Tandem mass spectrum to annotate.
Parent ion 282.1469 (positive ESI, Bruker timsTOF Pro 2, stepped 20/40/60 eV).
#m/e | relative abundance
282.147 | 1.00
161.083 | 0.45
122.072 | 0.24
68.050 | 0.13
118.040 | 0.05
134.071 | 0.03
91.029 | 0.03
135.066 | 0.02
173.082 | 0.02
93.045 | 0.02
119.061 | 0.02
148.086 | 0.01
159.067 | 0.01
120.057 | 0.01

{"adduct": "[M+H]+", "formula": "C14H15N7", "smiles": "n1c(C)cc(C#N)nc1N1CCn2c(nnc2C2CC2)C1"}
